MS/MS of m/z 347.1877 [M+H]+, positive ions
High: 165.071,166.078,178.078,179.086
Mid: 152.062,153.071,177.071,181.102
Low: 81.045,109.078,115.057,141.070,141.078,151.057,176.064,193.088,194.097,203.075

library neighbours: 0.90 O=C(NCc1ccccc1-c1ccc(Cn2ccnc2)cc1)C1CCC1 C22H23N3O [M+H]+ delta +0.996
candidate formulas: C21H22N4O (+3.1 ppm), C10H22N10O4 (-6.1 ppm), C12H25F3N4O4 (-6.8 ppm), C14H19FN10 (+7.5 ppm); 43 CHNOPSFCl formulas within 10 ppm
formula: C21H22N4O
precursor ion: C21H23N4O+
smiles: C1CCN1C(=O)NCc1ccccc1-c1ccc(Cn2ccnc2)cc1
instrument: Bruker timsTOF Pro 2
collision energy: 60 eV
ccs: 182.2
